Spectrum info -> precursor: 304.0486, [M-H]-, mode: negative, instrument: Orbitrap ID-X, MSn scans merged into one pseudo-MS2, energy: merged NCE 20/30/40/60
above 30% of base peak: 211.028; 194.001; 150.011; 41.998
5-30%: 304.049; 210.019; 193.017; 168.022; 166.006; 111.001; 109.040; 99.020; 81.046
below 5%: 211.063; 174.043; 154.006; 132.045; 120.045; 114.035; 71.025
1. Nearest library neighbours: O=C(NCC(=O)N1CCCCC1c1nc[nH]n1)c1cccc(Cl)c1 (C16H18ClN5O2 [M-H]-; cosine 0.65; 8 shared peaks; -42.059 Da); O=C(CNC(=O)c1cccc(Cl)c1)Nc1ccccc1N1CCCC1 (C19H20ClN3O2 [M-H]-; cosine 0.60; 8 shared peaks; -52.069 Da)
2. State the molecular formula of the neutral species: C14H12ClN3O3
3. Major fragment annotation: 211.028 C9H8ClN2O2-; 194.001 C9H5ClNO2-; 193.017 C9H6ClN2O-; 168.022 C8H7ClNO-; 150.011 C8H5ClN-; 99.020 C3H3N2O2-; 81.046 C4H5N2-; 41.998 CNO-
4. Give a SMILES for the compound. O=C(CNC(=O)c1ccc(Cl)cc1)NN=Cc1ccoc1
